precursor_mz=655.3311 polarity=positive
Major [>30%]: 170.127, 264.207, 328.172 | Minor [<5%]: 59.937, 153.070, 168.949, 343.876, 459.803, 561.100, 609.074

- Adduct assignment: [2M+H]+
- Monoisotopic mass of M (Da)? 327.1617
- Determine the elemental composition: C15H25N3O3S
- Product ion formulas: 170.127 C8H16N3O+
- Tentative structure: C1CC2CC(S(=O)(=O)N3CCCC(N4CCNC4=O)C3)C2C1
- Identified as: 1-(1-{bicyclo[3.2.0]heptane-6-sulfonyl}piperidin-3-yl)imidazolidin-2-one
- Instrument: Bruker timsTOF Pro 2
- Collision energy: 40 eV
- Collision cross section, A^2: 241.5
